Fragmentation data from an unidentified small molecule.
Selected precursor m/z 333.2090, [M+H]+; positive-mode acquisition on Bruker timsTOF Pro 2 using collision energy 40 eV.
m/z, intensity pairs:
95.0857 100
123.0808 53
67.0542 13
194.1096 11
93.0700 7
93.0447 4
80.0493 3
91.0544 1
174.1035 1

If [M+H]+ is correct, the neutral compound is 333.2090 - 1.0073 = 332.2017 Da.
Formula: C18H25FN4O, +1.5 ppm, RDBE 8 (one of 22 candidates at 10 ppm).
So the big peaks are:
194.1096 C10H13FN3+, loss of C8H13NO
123.0808 C8H11O+, loss of C10H15FN4
95.0857 C7H11+, loss of C11H15FN4O
93.0700 C7H9+, loss of C11H17FN4O
67.0542 C5H7+, loss of C13H19FN4O
Which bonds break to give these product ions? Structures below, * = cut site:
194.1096 *CC1CC(F)CN1Cc1cncnc1
123.0808 *C(=O)C1=CCCCCC1
95.0857 *C1=CCCCCC1
93.0700 *C1=CCCCCC1
Spectrum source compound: O=C(NCC1CC(F)CN1Cc1cncnc1)C1=CCCCCC1, C18H25FN4O.
